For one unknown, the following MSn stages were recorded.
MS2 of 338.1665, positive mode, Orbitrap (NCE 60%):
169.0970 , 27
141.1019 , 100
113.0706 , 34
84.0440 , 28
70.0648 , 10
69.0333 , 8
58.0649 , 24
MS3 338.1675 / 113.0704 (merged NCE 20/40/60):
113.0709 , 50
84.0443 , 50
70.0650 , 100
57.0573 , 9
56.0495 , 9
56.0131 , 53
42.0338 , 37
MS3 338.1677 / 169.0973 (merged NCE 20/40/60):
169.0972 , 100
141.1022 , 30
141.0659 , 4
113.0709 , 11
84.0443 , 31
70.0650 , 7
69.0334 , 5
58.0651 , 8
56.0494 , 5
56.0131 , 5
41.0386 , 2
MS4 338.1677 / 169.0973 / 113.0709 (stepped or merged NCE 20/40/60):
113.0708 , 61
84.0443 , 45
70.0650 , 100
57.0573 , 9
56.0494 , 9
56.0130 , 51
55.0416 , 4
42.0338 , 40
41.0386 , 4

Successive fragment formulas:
C17H22F2N3O2+, minus C12H13F2NO gives C5H9N2O+
C17H22F2N3O2+, minus C9H9F2N gives C8H13N2O2+, minus C3H4O gives C5H9N2O+
1. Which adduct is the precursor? [M+H]+
2. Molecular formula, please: C17H21F2N3O2
3. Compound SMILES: CC1(C)NC(=O)N(CCCN2CCCc3cc(F)cc(F)c32)C1=O
